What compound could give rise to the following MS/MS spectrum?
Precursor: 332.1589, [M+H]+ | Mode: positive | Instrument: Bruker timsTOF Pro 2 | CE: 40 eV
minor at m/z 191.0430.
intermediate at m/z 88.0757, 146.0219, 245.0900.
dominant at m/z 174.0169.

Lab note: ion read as [M+H]+, so M = 332.1589 - 1.0073 = 331.1516 Da.
Formula: C15H20F3N3O2, +2.6 ppm, RDBE 6 (one of 45 candidates at 10 ppm).
Peak-by-peak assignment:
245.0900 C11H12F3N2O+, loss of morpholine (C4H9NO)
174.0169 C7H3F3NO+, loss of C8H18N2O
146.0219 C6H3F3N+, loss of C9H18N2O2
88.0757 C4H10NO+, loss of C11H11F3N2O
Substructure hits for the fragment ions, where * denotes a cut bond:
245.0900 *C(C)(C)CNC(=O)c1ccc(C(F)(F)F)nc1
174.0169 *C(=O)c1ccc(C(F)(F)F)nc1
146.0219 *c1ccc(C(F)(F)F)nc1
88.0757 *N1CCOCC1
Record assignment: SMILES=CC(C)(CNC(=O)c1ccc(C(F)(F)F)nc1)N1CCOCC1; formula=C15H20F3N3O2
